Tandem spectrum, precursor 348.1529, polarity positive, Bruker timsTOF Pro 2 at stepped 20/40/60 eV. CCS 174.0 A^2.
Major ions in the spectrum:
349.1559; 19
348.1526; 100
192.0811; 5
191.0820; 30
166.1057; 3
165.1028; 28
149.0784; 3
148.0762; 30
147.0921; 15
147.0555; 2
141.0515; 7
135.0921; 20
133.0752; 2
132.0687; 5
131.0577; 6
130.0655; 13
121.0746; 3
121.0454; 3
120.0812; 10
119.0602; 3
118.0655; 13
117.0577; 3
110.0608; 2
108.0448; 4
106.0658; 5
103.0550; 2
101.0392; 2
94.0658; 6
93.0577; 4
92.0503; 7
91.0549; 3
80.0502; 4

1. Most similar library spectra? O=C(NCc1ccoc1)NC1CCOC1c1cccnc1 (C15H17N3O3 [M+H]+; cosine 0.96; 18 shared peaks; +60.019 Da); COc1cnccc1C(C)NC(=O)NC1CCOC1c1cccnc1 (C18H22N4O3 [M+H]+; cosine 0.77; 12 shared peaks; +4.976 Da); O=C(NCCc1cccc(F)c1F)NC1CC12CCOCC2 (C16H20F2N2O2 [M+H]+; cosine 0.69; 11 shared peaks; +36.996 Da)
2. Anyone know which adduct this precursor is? [M+H]+
3. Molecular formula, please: C18H19F2N3O2
4. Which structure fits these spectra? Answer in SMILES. O=C(NCCc1cc(F)ccc1F)NC1CCOC1c1cccnc1
